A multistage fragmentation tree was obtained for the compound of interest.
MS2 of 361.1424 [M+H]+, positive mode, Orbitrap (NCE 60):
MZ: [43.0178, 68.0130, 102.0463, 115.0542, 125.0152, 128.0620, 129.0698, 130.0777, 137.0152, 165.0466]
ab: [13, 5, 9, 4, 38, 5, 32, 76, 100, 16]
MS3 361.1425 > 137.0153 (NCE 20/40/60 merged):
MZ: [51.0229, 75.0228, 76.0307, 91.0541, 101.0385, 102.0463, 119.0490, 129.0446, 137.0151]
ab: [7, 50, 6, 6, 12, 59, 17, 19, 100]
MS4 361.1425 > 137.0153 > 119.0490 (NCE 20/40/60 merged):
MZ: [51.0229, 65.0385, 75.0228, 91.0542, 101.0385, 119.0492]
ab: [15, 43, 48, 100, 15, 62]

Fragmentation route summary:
C18H22ClN4O2+ -(C10H16N4O2)-> C8H6Cl+
Formula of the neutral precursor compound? C18H21ClN4O2. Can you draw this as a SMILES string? CC1(Cn2cc(C(=O)NC3(c4ccc(Cl)cc4)CCC3)nn2)COC1.
